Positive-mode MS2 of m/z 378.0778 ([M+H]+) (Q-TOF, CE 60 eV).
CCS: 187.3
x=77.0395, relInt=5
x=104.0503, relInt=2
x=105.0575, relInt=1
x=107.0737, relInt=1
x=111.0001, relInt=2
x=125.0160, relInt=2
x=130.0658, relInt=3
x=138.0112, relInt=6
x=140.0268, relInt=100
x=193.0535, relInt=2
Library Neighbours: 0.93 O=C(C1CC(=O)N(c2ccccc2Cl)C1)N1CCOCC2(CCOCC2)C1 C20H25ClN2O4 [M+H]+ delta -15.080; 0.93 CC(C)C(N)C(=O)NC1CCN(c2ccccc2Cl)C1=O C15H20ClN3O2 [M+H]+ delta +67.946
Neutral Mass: 377.0698
Formula: C18H17Cl2N3O2
Diagnostic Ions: 77.0395 = phenyl
Rdbe: 11
Groups: lactam, urea, benzene ring, aryl chloride
Smiles: Cc1ccc(Cl)cc1NC(=O)NC1CCN(c2ccccc2Cl)C1=O
Name: 1-(5-chloro-2-methylphenyl)-3-[1-(2-chlorophenyl)-2-oxopyrrolidin-3-yl]urea
